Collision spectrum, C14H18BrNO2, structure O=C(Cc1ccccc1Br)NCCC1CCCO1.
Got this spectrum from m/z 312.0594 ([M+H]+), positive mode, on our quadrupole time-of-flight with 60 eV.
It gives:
mz,intensity
77.040,3
79.056,5
81.071,6
89.039,16
90.047,22
168.966,100
